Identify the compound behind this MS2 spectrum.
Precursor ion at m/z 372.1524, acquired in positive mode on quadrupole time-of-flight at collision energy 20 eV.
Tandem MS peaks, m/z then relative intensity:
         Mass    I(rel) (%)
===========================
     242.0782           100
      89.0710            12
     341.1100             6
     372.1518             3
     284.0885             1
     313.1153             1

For [M+H]+ the neutral molecule weighs 372.1524 - 1.0073 = 371.1451.
Taking C20H19F2N3O2 from the 82 candidates at 10 ppm (+1.6 ppm error, RDBE 12).
Subformula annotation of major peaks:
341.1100 C19H15F2N2O2+, loss of methylamine (CH5N)
242.0782 C15H10F2N+, loss of C5H10N2O2
89.0710 C3H9N2O+, loss of C17H11F2NO
Cleavage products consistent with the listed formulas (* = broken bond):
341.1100 *C(=O)CNC(=O)CCc1c(-c2ccc(F)cc2)[nH]c2ccc(F)cc12
242.0782 *Cc1c(-c2ccc(F)cc2)[nH]c2ccc(F)cc12
89.0710 *NCC(=O)NC
Our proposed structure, CNC(=O)CNC(=O)CCc1c(-c2ccc(F)cc2)[nH]c2ccc(F)cc12, matches the formula C20H19F2N3O2.
